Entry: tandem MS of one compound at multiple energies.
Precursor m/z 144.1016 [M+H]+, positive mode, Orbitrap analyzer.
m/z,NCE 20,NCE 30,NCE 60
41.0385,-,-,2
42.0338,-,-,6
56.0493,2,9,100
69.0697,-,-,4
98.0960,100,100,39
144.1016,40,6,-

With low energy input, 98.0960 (C6H12N+) is the prominent product ion; with high energy input, 56.0493 (C3H6N+) is.
1. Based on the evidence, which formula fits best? C7H13NO2
2. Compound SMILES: CC1CCNC(C(=O)O)C1
